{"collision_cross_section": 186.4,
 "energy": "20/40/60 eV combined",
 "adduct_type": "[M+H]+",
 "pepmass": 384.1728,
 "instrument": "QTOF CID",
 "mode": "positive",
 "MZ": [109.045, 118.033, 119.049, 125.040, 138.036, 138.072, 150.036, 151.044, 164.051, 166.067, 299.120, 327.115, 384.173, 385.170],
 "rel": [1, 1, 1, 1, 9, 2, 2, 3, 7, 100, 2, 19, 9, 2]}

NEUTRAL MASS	383.1645
CANDIDATE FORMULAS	C21H22FN3O3 (+2.6 ppm), C13H27ClFN7OS (-3.9 ppm), C16H28F2NO5P (-4.7 ppm), C16H31ClFN3S2 (+6.1 ppm), C11H26FN9OS2 (-8.0 ppm); 81 CHNOPSFCl formulas within 10 ppm
FORMULA	C21H22FN3O3
PRECURSOR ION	C21H23FN3O3+
SMILES	O=C(CN1CCOc2cccc(F)c21)NCc1cccc(C(=O)NC2CC2)c1
